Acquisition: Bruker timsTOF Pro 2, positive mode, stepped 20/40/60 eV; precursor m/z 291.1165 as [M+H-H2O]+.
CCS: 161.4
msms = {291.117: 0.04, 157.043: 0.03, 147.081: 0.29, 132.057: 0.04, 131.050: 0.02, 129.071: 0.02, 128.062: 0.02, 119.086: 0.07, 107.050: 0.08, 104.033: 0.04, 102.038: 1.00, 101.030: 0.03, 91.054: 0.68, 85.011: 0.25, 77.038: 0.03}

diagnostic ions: 91.054 = benzyl/tropylium; 77.038 = phenyl
formula: C15H20N2O3S
name: 3-(1-oxo-1lambda4-thiolan-3-yl)-1-{[2-(prop-2-en-1-yloxy)phenyl]methyl}urea
smiles: C=CCOc1ccccc1CNC(=O)NC1CCS(=O)C1
